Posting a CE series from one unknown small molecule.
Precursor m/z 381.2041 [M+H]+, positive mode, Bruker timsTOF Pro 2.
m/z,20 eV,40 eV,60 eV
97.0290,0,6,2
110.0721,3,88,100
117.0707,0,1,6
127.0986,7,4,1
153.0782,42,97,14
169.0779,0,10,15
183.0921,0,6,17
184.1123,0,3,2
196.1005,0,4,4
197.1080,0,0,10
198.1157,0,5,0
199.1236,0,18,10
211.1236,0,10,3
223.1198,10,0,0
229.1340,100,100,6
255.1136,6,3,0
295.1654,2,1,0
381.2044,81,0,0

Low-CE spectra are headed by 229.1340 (C14H17N2O+); high-CE spectra are headed by 110.0721 (C5H8N3+).
Formula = C20H24N6O2
Smiles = Cc1nc(CCNC(=O)C2CCOC2c2ccnn2-c2ccccc2C)n[nH]1
